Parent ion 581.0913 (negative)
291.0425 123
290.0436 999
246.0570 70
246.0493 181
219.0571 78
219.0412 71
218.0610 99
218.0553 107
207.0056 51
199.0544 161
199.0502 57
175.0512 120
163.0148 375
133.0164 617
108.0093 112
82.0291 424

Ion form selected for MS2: [2M-H]-
If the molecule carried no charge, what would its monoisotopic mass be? 291.0491
Formula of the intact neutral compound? C12H9N3O6
Elucidated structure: Cc1cc(C(=O)Nc2cc(C(=O)O)cc([N+](=O)[O-])c2)no1
Instrument: Bruker timsTOF Pro 2
Which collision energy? 40 eV
Collision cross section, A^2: 239.4
